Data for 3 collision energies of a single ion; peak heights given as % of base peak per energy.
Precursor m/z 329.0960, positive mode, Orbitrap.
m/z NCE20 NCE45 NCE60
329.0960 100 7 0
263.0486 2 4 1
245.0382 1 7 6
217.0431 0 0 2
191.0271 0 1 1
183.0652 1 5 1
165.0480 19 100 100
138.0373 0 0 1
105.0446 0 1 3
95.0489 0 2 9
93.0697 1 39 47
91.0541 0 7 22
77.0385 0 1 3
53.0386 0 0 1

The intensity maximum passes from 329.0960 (C17H17N2O3S+) at low energy to 165.0480 (C8H9N2S+) at high energy.
{"adduct": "[M+H]+", "fragments": "165.0480 C8H9N2S+; 93.0697 C7H9+; 91.0541 C7H7+", "formula": "C17H16N2O3S", "smiles": "C12C(=O)OC3CC(CC31)C2C(=O)Nc1nc2ccc(C)cc2s1"}
